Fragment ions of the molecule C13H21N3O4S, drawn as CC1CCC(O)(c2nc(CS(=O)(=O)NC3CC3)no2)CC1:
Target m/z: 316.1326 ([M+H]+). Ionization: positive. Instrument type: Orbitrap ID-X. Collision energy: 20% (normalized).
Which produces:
(70.065, 100);(112.087, 84);(298.122, 74);(95.085, 61);(57.057, 60);(234.160, 48);(123.080, 48);(113.096, 38);(56.049, 30);(95.060, 27);(179.118, 20);(71.060, 12);(204.044, 7);(316.132, 5);(83.060, 5)
